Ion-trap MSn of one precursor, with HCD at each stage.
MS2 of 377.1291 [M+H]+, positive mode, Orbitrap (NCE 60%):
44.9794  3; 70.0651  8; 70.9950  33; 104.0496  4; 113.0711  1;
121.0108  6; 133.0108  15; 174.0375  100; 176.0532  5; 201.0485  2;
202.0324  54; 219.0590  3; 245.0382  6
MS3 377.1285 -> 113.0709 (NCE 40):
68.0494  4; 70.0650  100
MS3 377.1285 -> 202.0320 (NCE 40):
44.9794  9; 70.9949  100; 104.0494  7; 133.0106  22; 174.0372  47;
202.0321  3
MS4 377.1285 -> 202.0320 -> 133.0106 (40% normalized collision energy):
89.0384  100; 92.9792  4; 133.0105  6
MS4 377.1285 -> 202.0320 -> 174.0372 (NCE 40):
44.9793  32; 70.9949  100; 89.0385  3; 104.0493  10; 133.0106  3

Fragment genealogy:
C17H21N4O4S+ -(C12H12N2O3S)-> C5H9N2O+
C17H21N4O4S+ -(C6H13N3O3)-> C11H8NOS+ -(CO)-> C10H8NS+
Formula	C17H20N4O4S
Smiles	Cc1nc(-c2ccccc2)sc1C(=O)NC(CCCNC(N)=O)C(=O)O
Name	EiM08-03954
